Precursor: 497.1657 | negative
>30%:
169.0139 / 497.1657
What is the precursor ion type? [M-H]-
Formula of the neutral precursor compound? C23H30O12
The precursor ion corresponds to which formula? C23H29O12-
npclassifier: Shikimates and Phenylpropanoids > Phenolic acids (C6-C1) > Gallotannins
Which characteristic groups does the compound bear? carboxylic acid, ester, phenol, alcohol, glycoside, benzene ring
SMILES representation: CC(C)(O)C1CC=C(C(=O)OCC2OC(Oc3cc(C(=O)O)cc(O)c3O)C(O)C(O)C2O)CC1
Proposed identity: cypellocarpin A
Source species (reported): Eucalyptus globulus, Eucalyptus cypellocarpa, Eucalyptus camaldulensis
Which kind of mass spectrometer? Orbitrap ID-X
CE: NCE 20%
